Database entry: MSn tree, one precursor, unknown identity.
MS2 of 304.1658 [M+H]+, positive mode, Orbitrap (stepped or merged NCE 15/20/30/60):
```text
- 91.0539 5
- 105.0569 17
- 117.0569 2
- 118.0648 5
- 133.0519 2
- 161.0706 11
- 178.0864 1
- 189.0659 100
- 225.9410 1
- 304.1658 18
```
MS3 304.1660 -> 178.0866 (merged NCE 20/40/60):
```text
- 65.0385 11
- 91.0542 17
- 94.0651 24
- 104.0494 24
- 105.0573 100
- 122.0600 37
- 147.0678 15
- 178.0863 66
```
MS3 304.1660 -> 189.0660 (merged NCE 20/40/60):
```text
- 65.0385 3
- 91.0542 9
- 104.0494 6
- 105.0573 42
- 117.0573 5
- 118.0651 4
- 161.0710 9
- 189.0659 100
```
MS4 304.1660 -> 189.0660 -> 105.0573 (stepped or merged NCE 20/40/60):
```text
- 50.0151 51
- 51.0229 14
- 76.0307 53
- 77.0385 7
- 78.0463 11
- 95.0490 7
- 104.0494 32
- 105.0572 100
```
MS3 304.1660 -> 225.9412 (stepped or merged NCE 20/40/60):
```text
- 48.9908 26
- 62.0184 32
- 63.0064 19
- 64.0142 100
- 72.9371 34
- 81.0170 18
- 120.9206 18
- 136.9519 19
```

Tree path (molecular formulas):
C16H22N3O3+ -(C6H10N2O)-> C10H12NO2+
C16H22N3O3+ -(C6H13NO)-> C10H9N2O2+ -(C3H2NO2)-> C7H7N+
Q: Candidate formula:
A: C16H21N3O3
Q: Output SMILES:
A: CC1CCOCCN1C(=O)c1ccc(N2CCNC2=O)cc1
